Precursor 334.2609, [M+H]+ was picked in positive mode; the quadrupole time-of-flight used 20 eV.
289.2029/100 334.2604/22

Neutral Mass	333.2529
Formula	C18H31N5O
Fragments	289.2029 C16H25N4O+
Neutral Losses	C2H7N (dimethylamine or ethylamine) to 289.2029
Rdbe	6
Smiles	CC(C)CN(CCN(C)C)C(=O)C1CCN(c2ncccn2)CC1
